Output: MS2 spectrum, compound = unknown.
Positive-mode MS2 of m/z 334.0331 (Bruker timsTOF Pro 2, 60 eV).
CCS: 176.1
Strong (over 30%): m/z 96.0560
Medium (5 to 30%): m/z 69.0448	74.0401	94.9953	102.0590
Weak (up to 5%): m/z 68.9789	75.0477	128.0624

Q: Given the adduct [M+H]+, what is the neutral mass? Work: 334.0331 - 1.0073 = 333.0258 Da.
How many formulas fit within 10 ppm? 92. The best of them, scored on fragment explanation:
C10H12Cl2F3N3O2 -0.1 ppm, 100%
C9H6F3N7O2S +0.7 ppm, 100%
C11H12FN3O4S2 +1.5 ppm, 100%
C12H8FN7S2 -2.5 ppm, 100%
Same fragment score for C11H12FN3O4S2 and C12H8FN7S2; reported formula C11H12FN3O4S2 (error +1.5 ppm, RDBE 7).
So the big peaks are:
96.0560 C4H6N3+, loss of C7H7FO4S2
94.9953 C5H3S+, loss of C6H10FN3O4S
69.0448 C3H5N2+, loss of C8H8FNO4S2
Possible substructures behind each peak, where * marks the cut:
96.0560 *Cn1cc(N*)cn1
94.9953 *c1cc(C)c(*)s1
69.0448 *c1cnn(*)c1
So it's Cc1cc(S(=O)(=O)Nc2cnn(CCF)c2)sc1C(=O)O, which fits C11H12FN3O4S2.
